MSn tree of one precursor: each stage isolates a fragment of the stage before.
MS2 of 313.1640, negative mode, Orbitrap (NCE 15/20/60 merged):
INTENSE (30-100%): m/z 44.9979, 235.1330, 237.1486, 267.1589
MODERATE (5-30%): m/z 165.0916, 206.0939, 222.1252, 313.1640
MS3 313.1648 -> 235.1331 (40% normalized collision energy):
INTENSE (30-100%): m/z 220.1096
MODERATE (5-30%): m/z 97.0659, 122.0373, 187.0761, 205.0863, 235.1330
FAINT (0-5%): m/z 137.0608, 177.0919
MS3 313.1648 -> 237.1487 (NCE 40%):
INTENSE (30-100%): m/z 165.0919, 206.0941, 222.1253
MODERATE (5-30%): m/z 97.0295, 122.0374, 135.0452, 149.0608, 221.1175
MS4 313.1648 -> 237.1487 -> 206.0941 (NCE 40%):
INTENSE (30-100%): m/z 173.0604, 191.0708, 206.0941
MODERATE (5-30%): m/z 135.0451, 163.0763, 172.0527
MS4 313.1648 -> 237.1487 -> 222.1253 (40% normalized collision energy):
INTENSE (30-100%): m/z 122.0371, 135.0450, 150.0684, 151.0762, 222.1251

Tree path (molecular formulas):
C16H25O6- -(C2H6O3)-> C14H19O3-
C16H25O6- -(C2H4O3)-> C14H21O3- -(C2H7)-> C12H14O3-
C16H25O6- -(C2H4O3)-> C14H21O3- -(CH3)-> C13H18O3-
- What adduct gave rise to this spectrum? [M+HCOO]-
- Formula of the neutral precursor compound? C15H24O4
- Connectivity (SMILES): CC1=CC(=O)C2C(C)(C)C(O)CCC2(C)C1(O)CO
- So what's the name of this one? Ustusol a
